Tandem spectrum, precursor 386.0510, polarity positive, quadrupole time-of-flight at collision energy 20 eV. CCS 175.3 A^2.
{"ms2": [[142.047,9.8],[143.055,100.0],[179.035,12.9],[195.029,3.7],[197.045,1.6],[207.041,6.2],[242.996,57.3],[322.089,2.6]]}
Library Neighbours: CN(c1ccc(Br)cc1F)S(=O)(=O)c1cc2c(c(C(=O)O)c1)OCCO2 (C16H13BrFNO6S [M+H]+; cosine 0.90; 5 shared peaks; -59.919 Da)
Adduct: [M+H]+
Candidate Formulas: C10H13ClFN5O8 (+0.1 ppm), C11H16F5NO4S2 (-1.0 ppm), C16H13F2NO6S (+1.5 ppm), C19H7N5O5 (-2.6 ppm), C18H13FN3O2PS (-3.3 ppm); 180 CHNOPSFCl formulas within 10 ppm
Formula: C16H13F2NO6S
Smiles: CN(c1ccc(F)c(F)c1)S(=O)(=O)c1cc2c(c(C(=O)O)c1)OCCO2
